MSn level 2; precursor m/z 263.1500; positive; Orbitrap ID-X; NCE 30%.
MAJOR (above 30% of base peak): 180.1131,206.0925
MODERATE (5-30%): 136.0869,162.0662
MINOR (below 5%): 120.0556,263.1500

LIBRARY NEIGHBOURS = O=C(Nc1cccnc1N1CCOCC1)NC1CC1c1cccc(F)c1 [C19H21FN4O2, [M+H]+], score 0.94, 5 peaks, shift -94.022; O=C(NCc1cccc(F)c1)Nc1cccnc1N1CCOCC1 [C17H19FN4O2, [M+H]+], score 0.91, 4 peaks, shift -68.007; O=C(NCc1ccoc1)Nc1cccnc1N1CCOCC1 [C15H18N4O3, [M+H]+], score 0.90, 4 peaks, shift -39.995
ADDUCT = [M+H]+
FORMULA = C13H18N4O2
PRECURSOR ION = C13H19N4O2+
FRAGMENTS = 206.0925 C10H12N3O2+; 180.1131 C9H14N3O+; 162.0662 C8H8N3O+
SMILES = O=C(Nc1cccnc1N1CCOCC1)NC1CC1
